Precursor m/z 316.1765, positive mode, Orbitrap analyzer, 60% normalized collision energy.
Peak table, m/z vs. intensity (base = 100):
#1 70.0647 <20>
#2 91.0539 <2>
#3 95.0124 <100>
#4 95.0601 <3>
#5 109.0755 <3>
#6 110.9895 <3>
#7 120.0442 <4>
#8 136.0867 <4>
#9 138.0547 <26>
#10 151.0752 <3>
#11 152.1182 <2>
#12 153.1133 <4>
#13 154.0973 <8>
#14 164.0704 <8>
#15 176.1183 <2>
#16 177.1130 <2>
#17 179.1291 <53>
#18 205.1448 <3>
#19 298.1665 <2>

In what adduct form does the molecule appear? [M+H]+
Formula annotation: C16H21N5O2
Structural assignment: O=C(c1ccco1)N1CCN(c2nc(C)cc(N(C)C)n2)CC1
What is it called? 2-[4-(furan-2-carbonyl)piperazin-1-yl]-N,N,6-trimethylpyrimidin-4-amine
